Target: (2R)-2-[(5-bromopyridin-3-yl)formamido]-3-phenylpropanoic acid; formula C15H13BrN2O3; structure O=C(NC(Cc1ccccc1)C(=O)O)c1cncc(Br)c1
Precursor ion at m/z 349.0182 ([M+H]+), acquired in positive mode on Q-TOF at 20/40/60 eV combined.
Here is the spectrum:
strong (>30%): 349.019 303.013 156.953 183.940
medium (5-30%): 155.945 211.958 185.956 183.963 78.035
weak (<5%): 179.074 276.002 273.987 79.042 257.991 285.987 210.951
